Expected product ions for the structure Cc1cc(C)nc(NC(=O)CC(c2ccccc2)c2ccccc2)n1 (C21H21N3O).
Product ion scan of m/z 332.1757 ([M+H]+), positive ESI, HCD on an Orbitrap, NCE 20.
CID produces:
MZ = { 124.0872, 167.0863, 195.0809, 332.1753 };
intensity = { 57.1, 11.0, 4.4, 100.0 };
